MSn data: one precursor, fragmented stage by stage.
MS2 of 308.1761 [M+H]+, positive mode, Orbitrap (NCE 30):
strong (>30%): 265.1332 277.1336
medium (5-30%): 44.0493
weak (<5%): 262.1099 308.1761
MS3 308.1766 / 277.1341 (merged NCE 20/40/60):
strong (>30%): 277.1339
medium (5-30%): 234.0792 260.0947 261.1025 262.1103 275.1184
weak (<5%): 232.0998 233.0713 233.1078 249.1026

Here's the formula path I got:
C19H22N3O+, minus CH5N gives C18H17N2O+
Q: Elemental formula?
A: C19H21N3O
Q: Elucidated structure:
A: C1(=C2CCN(C)CC2)c2ccccc2CCn2c(C=O)cnc21
Q: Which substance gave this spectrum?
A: Alcaftadine
